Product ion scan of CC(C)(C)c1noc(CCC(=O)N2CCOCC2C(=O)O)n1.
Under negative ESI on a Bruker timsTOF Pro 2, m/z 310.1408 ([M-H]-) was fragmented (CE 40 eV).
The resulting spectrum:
Major [above 30% of base peak]:
197.093
Moderate [5-30%]:
70.030 96.046 121.041 130.051 149.071 164.094
Minor [below 5%]:
179.120
